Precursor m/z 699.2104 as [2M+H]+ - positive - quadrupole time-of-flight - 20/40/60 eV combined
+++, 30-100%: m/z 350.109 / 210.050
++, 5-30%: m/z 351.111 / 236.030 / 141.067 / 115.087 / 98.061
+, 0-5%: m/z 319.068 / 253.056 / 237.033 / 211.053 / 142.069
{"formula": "C15H16FN5O2S", "fragments": "253.056 C10H10FN4OS+; 210.050 C9H9FN3S+; 115.087 C5H11N2O+; 98.061 C5H8NO+", "groups": "lactam, urea, benzene ring, aryl fluoride", "smiles": "CN1CC(NC(=O)Nc2nnc(Cc3cccc(F)c3)s2)CC1=O", "name": "1-{5-[(3-fluorophenyl)methyl]-1,3,4-thiadiazol-2-yl}-3-[(3S)-1-methyl-5-oxopyrrolidin-3-yl]urea"}
